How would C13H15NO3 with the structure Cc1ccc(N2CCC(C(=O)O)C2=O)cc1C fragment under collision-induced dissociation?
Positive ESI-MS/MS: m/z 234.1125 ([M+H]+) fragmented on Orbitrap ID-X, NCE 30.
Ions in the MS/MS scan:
ProductMz	rel. int.	Annotation
188.1070	100.0	C12H14NO+
160.1121	6.7	C11H14N+
160.0757	4.8	C10H10NO+
146.0601	18.2	C9H8NO+
41.0386	3.5	C3H5+
